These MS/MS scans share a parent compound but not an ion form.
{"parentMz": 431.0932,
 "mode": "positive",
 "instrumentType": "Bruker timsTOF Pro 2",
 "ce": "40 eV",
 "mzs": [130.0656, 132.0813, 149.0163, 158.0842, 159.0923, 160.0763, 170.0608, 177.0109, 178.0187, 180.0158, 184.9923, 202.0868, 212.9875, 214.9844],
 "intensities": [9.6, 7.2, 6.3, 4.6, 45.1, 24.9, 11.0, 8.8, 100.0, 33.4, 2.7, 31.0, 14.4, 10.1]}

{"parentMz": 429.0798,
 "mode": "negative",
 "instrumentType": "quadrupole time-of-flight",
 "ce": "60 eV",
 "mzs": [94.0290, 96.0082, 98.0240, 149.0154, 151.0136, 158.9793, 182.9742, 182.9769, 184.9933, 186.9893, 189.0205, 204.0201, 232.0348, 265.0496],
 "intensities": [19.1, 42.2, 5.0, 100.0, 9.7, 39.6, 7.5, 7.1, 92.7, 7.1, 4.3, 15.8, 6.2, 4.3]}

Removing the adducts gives 430.0859 from 431.0932 as [M+H]+, 430.0871 from 429.0798 as [M-H]-.
1. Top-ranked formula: C22H20Cl2N2O3
2. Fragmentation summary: from the [M+H]+ precursor, 212.9875 C10H7Cl2O+; 202.0868 C12H12NO2+; 170.0608 C11H8NO+; 160.0763 C10H10NO+; 159.0923 C10H11N2+
3. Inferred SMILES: c1(Cl)ccc(C2CC2C(=O)NC(Cc2c[nH]c3ccccc23)C(=O)OC)c(Cl)c1
